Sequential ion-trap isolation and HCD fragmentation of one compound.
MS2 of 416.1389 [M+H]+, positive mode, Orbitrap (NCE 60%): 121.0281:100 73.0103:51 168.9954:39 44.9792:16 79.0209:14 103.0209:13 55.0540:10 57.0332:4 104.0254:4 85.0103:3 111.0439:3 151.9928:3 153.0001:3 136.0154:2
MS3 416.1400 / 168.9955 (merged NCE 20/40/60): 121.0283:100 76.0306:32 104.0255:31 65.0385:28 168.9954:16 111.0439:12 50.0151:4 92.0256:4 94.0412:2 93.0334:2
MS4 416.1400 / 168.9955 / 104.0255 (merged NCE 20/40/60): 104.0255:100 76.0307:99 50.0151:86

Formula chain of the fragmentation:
C19H22N5O4S+, minus C12H17N5O gives C7H5O3S+, minus HO2S gives C7H4O+
Molecular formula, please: C19H21N5O4S. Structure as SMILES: N#Cc1c(N2CCOCC2)n[nH]c1NC(=O)c1ccc(S(=O)(=O)CC2CC2)cc1.
